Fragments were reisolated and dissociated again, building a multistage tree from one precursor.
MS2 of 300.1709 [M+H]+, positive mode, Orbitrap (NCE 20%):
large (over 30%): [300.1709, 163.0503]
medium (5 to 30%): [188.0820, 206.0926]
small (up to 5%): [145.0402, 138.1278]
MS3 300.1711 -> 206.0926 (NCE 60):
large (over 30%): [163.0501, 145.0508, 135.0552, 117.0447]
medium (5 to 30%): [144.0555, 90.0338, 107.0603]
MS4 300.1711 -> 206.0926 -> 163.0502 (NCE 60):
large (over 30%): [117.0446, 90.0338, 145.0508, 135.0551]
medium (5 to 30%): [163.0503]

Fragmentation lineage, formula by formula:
C17H22N3O2+ -(C7H10)-> C10H12N3O2+ -(C2H5N)-> C8H7N2O2+
{"formula": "C17H21N3O2", "smiles": "O=C(c1cccc2[nH]cnc12)N1CCOCC2(CCCC2)C1", "name": "10-(1H-1,3-benzodiazole-4-carbonyl)-7-oxa-10-azaspiro[4.6]undecane"}
